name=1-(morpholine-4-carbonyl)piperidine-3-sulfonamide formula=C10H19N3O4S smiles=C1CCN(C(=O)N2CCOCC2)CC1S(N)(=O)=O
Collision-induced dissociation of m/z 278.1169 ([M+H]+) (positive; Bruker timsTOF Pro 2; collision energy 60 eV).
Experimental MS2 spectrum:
{67.042, 0.021},{67.054, 0.026},{70.029, 1.000},{82.029, 0.026},{82.066, 0.042},{84.081, 0.378},{114.056, 0.198}
